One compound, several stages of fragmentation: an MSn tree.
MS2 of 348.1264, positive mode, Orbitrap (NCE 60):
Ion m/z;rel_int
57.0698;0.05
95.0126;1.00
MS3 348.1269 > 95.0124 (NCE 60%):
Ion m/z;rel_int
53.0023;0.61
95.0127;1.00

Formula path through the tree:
C18H22NO4S+ -(C13H19NO2S)-> C5H3O2+
{"adduct": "[M+H]+", "formula": "C18H21NO4S", "smiles": "CC(C)(C)C1CCc2c(sc(NC(=O)c3ccco3)c2C(=O)O)C1", "name": "CaCCinh-A01"}
